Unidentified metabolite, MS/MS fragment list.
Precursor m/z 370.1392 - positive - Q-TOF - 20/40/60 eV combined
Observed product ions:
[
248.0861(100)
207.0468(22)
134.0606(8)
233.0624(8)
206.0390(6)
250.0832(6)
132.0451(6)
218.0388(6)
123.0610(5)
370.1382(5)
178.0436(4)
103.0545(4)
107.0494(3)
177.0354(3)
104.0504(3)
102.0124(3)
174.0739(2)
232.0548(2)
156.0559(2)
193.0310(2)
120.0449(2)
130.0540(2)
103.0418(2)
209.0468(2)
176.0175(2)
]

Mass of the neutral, [M+H]+ basis: 370.1392 - 1.0073 = 369.1319 Da
Elemental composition C20H20FN3OS (+2.2 ppm, RDBE 12), picked from 92 formulas within 10 ppm.
Here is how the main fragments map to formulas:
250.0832 C12H13FN3S+, loss of C8H8O
248.0861 C12H14N3OS+, loss of C8H7F
233.0624 C11H11N3OS+, loss of C9H10F
218.0388 C10H8N3OS+, loss of C10H13F
207.0468 C9H9N3OS+, loss of C11H12F
206.0390 C9H8N3OS+, loss of C11H13F
178.0436 C8H8N3S+, loss of C12H13FO
123.0610 C8H8F+, loss of C12H13N3OS
103.0545 C8H7+, loss of C12H14FN3OS
Structural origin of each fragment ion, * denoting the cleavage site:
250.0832 *c1nnc(SC(*)c2ccc(F)cc2)n1CC=C
248.0861 *Sc1nnc(-c2ccccc2OC)n1CC=C
233.0624 *C(C)Sc1nnc(-c2ccccc2OC)n1*
218.0388 *Cn1c(S*)nnc1-c1ccccc1OC
Best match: 3-{[1-(4-fluorophenyl)ethyl]sulfanyl}-5-(2-methoxyphenyl)-4-(prop-2-en-1-yl)-4H-1,2,4-triazole (C20H20FN3OS), SMILES COc1ccccc1-c1nnc(SC(C)c2ccc(F)cc2)n1CC=C
